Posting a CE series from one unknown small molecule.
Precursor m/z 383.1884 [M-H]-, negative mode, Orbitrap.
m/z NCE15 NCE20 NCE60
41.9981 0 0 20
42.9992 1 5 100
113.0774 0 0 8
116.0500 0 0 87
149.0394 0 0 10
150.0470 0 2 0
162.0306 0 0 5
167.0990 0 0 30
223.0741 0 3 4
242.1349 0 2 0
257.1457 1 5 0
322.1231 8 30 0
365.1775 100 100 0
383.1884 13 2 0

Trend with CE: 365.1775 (C19H22BN4O3-) dominant early, 42.9992 (BO2-) dominant late.
Question: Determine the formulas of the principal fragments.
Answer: 365.1775 C19H22BN4O3-; 167.0990 C7H12BN2O2-; 116.0500 C8H6N-; 42.9992 BO2-; 41.9981 CNO-
Question: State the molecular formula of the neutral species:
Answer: C19H25BN4O4
Question: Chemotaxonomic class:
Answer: Amino acids, peptides, and analogues
Question: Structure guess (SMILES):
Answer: CC(C)CC(NC(=O)C(Cc1ccccc1)NC(=O)c1cnccn1)B(O)O
Question: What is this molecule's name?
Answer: Bortezomib
